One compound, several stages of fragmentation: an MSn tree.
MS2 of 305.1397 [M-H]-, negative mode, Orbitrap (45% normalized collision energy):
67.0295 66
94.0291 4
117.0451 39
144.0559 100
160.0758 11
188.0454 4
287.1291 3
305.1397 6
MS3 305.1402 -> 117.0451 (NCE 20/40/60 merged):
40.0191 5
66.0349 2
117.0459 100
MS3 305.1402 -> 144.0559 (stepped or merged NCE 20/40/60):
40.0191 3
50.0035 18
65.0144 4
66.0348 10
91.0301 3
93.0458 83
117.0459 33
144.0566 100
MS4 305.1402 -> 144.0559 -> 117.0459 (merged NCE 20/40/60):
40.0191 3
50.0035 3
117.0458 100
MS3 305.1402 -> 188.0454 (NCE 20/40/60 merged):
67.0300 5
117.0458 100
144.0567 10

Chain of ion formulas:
C18H17N4O- -(C10H11NO)-> C8H6N3- -(CHN)-> C7H5N2-
Q: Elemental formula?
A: C18H18N4O
Q: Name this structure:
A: N-mesityl-6-(1H-pyrazol-1-yl)nicotinamide
Q: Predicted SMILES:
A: Cc1cc(C)c(NC(=O)c2ccc(-n3cccn3)nc2)c(C)c1
